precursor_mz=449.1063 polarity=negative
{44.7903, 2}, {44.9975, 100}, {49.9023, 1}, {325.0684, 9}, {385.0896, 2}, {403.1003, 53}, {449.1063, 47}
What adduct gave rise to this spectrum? [M+HCOO]-. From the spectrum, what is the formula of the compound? C21H21FO5S. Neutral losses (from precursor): CH2O2 (formic acid from the adduct) to 403.1003. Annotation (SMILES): C1(O)C(O)C(CO)OC(c2ccc(F)c(Cc3cc4ccccc4s3)c2)C1O. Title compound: Ipragliflozin. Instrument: Orbitrap ID-X. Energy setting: NCE 15%.
